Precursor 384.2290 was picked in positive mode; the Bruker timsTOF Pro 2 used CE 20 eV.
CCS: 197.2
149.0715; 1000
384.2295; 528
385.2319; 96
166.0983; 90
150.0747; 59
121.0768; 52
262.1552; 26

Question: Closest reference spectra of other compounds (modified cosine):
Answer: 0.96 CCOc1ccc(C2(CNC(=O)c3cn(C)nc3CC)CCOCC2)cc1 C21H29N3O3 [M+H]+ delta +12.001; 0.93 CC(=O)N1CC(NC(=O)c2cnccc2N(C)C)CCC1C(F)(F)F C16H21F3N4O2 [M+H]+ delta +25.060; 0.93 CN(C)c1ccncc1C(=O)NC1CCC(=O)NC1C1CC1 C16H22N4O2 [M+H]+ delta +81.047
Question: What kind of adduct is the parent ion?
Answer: [M+H]+
Question: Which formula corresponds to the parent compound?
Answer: C22H29N3O3
Question: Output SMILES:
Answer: CCOc1ccc(C2(CNC(=O)c3cn(C)nc3C3CC3)CCOCC2)cc1
Question: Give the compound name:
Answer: 3-cyclopropyl-N-{[4-(4-ethoxyphenyl)oxan-4-yl]methyl}-1-methyl-1H-pyrazole-4-carboxamide
